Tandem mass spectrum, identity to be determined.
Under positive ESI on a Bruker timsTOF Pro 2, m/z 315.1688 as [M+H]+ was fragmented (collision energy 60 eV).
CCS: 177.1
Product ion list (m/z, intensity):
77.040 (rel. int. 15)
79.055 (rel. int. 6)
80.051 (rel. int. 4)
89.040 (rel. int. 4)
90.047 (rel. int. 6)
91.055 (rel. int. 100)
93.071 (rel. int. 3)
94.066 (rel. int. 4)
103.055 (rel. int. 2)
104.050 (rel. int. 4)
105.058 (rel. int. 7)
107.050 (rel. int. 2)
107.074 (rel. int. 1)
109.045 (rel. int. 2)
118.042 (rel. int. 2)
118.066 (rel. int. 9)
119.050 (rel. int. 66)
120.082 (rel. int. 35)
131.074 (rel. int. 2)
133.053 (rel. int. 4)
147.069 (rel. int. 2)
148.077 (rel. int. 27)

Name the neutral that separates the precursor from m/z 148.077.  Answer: C7H12F3N. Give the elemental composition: C16H21F3N2O. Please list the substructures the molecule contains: amide, secondary amine, benzene ring, trifluoromethyl. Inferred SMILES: CNC(=O)c1cccc(CNC2CCCC(C(F)(F)F)C2)c1.
